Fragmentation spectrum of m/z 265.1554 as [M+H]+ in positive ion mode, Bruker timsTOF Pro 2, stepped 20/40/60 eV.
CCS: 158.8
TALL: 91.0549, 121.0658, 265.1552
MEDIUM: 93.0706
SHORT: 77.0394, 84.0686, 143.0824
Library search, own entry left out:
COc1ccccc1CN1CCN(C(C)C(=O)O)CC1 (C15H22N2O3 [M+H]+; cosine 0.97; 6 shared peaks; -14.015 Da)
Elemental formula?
C14H20N2O3
Main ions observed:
121.0658 C8H9O+, 93.0706 C7H9+, 91.0549 C7H7+
Which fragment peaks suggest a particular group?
91.0549 = benzyl/tropylium
Groups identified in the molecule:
carboxylic acid, methoxy, tertiary amine, benzene ring, piperazine
Molecular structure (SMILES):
C1CN(Cc2ccccc2OC)CCN1CC(=O)O
